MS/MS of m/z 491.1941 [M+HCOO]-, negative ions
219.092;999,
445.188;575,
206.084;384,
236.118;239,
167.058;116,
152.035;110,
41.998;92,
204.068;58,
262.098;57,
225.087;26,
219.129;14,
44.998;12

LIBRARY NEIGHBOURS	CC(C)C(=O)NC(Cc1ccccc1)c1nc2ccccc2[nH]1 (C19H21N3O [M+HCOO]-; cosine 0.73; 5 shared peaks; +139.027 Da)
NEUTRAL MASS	446.1954
FORMULA	C25H26N4O4
FRAGMENTS	445.188 C25H25N4O4-, 262.098 C16H12N3O-, 236.118 C15H14N3-, 219.092 C15H11N2-, 41.998 CNO-
GROUPS	methoxy, urea, benzene ring, pyridine, indole
SMILES	c1ncccc1C(CNC(=O)Nc1cc(OC)c(OC)c(OC)c1)c1c[nH]c2ccccc12
NAME	1-[2-(1H-INDOL-3-YL)-2-(PYRIDIN-3-YL)ETHYL]-3-(3,4,5-TRIMETHOXYPHENYL)UREA
INSTRUMENT	Orbitrap ID-X
COLLISION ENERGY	stepped or merged NCE 15/20/60
